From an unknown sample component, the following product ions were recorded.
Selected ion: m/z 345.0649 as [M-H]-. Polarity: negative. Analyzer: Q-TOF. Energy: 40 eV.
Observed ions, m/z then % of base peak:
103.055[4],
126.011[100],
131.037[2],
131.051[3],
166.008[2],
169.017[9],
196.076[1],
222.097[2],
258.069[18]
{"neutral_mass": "346.0720", "precursor_ion": "C17H14ClN2O4-", "fragments": "258.069 C15H13ClNO-; 169.017 C7H6ClN2O-; 131.051 C9H7O-; 126.011 C6H5ClN-; 103.055 C8H7-", "formula": "C17H15ClN2O4", "rdbe": "11", "groups": "carboxylic acid; amide; benzene ring; aryl chloride", "smiles": "c1(C(N)=O)cc(NC(=O)CCc2ccc(C(=O)O)cc2)ccc1Cl"}
